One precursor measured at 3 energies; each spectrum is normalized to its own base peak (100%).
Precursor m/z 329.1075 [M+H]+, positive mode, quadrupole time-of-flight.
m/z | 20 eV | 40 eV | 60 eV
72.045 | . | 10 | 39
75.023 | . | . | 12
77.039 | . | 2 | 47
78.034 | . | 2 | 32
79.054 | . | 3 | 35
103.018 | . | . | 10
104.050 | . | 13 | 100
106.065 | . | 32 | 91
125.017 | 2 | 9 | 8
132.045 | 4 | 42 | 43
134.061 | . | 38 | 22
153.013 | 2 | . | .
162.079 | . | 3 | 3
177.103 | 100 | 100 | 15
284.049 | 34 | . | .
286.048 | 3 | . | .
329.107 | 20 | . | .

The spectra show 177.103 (C10H13N2O+) as the strongest signal at low energy, with 104.050 (C7H6N+) taking its place at high energy.
1. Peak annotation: 284.049 C14H10N3O2S+; 177.103 C10H13N2O+; 134.061 C8H8NO+; 132.045 C8H6NO+; 106.065 C7H8N+; 104.050 C7H6N+; 103.018 C7H3O+; 79.054 C6H7+
2. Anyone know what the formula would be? C16H16N4O2S
3. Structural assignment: CN(C)C(=O)c1cccc(NCc2nc(-c3cccs3)no2)c1
4. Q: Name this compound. N,N-dimethyl-3-({[3-(thiophen-2-yl)-1,2,4-oxadiazol-5-yl]methyl}amino)benzamide
